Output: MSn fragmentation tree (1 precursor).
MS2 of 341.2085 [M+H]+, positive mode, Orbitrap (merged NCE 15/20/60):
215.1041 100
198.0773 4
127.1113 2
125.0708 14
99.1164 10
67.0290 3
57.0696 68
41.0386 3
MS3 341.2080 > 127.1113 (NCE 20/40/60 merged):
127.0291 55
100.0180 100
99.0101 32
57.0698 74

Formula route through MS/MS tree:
C18H25N6O+ -(C10H10N6)-> C8H15O+
Question: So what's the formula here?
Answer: C18H24N6O
Question: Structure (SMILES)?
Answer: c1(C)cc(C)nc(-n2ncc(C#N)c2NC(=O)C(CCC)CCC)n1
